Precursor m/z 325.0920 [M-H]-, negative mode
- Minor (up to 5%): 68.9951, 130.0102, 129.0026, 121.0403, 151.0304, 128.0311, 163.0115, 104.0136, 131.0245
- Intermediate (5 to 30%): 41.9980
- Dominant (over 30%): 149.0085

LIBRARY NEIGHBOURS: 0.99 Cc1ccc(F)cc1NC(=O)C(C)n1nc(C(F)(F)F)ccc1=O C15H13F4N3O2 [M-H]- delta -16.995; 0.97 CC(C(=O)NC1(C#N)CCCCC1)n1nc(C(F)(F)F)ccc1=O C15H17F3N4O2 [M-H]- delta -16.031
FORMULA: C14H13F3N4O2
FRAGMENTS: 68.9951 CF3-, 41.9980 CNO-
SMILES: CC(C(=O)NCc1ccncc1)n1nc(C(F)(F)F)ccc1=O
INSTRUMENT: Orbitrap ID-X
COLLISION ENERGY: 60% (normalized)
